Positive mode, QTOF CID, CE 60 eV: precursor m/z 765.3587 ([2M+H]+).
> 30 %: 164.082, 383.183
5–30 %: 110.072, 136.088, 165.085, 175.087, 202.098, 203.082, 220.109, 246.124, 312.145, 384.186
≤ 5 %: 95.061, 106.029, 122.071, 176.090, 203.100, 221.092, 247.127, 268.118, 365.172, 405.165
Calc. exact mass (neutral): 382.1753. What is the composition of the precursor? C38H45N12O6+. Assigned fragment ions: 383.183 C19H23N6O3+, 246.124 C13H16N3O2+, 202.098 C11H12N3O+, 175.087 C10H11N2O+, 164.082 C8H10N3O+. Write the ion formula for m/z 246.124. C13H16N3O2+. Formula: C19H22N6O3. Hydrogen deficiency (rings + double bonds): 12. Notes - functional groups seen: amide, lactam, pyridine, pyrrolidine, pyrazole. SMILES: Cn1cc(N2CCC(NC(=O)c3cccc(C(=O)N4CCCC4)n3)C2=O)cn1.
